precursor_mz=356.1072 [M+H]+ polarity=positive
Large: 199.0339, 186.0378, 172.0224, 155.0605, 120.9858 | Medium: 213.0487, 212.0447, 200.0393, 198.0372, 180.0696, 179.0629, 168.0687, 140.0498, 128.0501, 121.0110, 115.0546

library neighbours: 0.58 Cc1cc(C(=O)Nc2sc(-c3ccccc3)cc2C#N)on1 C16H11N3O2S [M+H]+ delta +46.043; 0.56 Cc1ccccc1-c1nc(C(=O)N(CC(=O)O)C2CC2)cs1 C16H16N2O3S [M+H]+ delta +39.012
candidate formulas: C18H15ClFN5 (-0.2 ppm), C18H17N3O3S (+2.4 ppm), C11H21ClF3NO6 (-2.9 ppm); 95 CHNOPSFCl formulas within 10 ppm
formula: C18H17N3O3S
smiles: CC(=O)N1CC(OCC(=O)Nc2sc(-c3ccccc3)cc2C#N)C1
instrument: Bruker timsTOF Pro 2
collision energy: 60 eV
ccs: 254.8
